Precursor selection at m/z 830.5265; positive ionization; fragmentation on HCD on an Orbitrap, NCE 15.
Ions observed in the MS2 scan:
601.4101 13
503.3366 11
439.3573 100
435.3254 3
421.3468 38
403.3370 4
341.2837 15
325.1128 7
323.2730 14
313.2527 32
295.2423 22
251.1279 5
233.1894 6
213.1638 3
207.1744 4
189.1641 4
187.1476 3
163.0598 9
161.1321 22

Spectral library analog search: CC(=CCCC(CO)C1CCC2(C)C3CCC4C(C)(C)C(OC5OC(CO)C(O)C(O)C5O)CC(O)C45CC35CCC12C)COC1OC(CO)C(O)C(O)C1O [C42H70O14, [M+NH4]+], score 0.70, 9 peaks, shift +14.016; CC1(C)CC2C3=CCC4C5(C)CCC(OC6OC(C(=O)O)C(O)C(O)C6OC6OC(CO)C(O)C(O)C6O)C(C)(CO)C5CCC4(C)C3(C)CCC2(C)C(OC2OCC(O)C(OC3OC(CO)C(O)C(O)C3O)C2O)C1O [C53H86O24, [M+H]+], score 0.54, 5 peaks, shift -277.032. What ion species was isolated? [M+NH4]+. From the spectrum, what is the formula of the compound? C43H72O14. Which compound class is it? Steroids and steroid derivatives / Steroidal glycosides. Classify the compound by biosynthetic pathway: Terpenoids > Triterpenoids > Cucurbitane triterpenoids. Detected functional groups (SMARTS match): alcohol; methoxy; glycoside; steroid-type tetracycle. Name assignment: Karaviloside V. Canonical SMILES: COC1C=C2C(CCC(OC3OC(CO)C(O)C(O)C3O)C2(C)C)C2(C)CCC3(C)C(C(C)C(O)C(C=C(C)C)OC4OC(CO)C(O)C(O)C4O)CCC3(C)C12. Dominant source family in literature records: Cucurbitaceae.
